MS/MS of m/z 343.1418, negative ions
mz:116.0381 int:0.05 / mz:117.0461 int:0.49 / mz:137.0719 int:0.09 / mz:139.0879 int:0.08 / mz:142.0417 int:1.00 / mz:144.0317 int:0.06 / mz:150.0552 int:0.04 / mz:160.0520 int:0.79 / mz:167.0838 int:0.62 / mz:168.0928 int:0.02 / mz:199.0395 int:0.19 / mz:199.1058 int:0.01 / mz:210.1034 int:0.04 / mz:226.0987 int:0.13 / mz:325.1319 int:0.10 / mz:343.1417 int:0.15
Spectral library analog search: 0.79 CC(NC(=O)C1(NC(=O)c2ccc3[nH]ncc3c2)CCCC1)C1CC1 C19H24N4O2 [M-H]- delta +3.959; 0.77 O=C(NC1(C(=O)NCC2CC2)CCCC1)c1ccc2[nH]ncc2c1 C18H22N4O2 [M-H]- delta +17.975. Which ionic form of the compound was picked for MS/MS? [M-H]-. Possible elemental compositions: C17H20N4O4 (+1.8 ppm), C14H24ClF3N2O2 (+3.6 ppm), C12H26F2N4OS2 (-7.4 ppm), C10H25FN6O2S2 (+7.6 ppm); 61 CHNOPSFCl formulas within 10 ppm. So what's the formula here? C17H20N4O4. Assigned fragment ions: 325.1319 C17H17N4O3-, 226.0987 C13H12N3O-, 167.0838 C8H11N2O2-, 160.0520 C8H6N3O-, 142.0417 C8H4N3-, 139.0879 C7H11N2O-, 137.0719 C7H9N2O-, 117.0461 C7H5N2-. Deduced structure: COC(=O)CNC(=O)C1(NC(=O)c2ccc3[nH]ncc3c2)CCCC1. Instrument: Bruker timsTOF Pro 2. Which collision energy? 40 eV. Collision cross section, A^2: 187.7.
